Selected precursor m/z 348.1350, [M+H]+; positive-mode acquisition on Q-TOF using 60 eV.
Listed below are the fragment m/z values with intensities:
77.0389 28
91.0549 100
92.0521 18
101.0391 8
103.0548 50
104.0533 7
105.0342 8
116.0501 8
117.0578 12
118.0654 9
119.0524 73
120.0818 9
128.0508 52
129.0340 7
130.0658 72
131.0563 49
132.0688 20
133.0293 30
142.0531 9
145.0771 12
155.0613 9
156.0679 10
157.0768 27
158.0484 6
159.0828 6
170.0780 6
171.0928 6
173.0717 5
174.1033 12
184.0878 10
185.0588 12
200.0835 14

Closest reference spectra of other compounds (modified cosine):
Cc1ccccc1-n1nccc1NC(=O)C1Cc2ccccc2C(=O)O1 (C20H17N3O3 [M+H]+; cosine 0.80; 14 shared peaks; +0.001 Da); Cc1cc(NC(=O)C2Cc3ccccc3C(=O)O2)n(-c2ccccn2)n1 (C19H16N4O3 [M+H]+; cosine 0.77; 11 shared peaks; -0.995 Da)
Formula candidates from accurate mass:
C20H17N3O3 (+2.1 ppm), C18H19F2N3S (+2.7 ppm), C13H27Cl2NO5 (+3.2 ppm); 76 CHNOPSFCl formulas within 10 ppm
Which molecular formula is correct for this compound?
C20H17N3O3
Diagnostic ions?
91.0549 = benzyl/tropylium; 77.0389 = phenyl
Give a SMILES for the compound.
Cc1cnn(-c2ccccc2)c1NC(=O)C1Cc2ccccc2C(=O)O1
